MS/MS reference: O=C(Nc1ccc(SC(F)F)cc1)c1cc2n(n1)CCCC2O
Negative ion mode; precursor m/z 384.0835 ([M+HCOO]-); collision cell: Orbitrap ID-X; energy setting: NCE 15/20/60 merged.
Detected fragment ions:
44.9978 54
150.0013 46
217.0322 3
287.0728 30
338.0781 100 C15H14F2N3O2S-
